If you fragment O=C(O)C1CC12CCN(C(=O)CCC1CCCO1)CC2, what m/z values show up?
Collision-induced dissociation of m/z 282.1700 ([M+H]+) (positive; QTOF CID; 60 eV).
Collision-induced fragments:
strong (>30%): 77.0394 79.0546 81.0706 91.0546 93.0702
medium (5-30%): 82.0656 85.0290 94.0656 95.0732 96.0823 103.0547 108.0812 109.0654 110.0968 136.0767 140.0720
Collision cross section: 167.7
